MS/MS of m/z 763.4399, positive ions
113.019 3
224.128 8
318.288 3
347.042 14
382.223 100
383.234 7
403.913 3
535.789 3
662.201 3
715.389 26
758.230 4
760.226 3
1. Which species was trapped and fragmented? [2M+H]+
2. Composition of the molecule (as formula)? C21H27N5O2
3. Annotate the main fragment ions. 382.223 C21H28N5O2+
4. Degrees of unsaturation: 11
5. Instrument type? Bruker timsTOF Pro 2
6. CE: 20 eV
7. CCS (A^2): 255.2
